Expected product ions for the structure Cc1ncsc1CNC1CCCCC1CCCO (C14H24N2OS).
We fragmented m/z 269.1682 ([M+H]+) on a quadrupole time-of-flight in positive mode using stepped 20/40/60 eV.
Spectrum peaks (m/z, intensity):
{81.070, 6} "C6H9+",
{85.011, 14},
{100.022, 2} "C4H6NS+",
{112.022, 100} "C5H6NS+",
{123.117, 3} "C9H15+",
{129.049, 7} "C5H9N2S+",
{269.169, 13} "C14H25N2OS+"
CCS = 162.4
